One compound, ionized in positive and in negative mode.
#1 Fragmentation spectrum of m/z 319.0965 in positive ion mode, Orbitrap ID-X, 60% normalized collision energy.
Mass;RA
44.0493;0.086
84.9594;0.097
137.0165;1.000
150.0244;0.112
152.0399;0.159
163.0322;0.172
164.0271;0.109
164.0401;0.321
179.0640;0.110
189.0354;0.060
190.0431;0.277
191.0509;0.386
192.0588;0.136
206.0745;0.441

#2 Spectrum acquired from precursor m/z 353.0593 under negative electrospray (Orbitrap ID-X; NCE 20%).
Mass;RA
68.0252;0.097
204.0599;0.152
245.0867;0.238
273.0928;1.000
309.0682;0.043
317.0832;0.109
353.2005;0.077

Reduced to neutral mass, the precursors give 318.0892 from 319.0965 as [M+H]+, 318.0899 from 353.0593 as [M+Cl]-.
formula	C13H14N6O2S
fragments	from the [M+H]+ precursor, 206.0745 C10H12N3S+; 191.0509 C9H9N3S+; 190.0431 C9H8N3S+; 164.0401 C8H8N2S+; 137.0165 C6H5N2S+
smiles	CCc1cc2c(NCCn3cc(C(=O)O)nn3)ncnc2s1
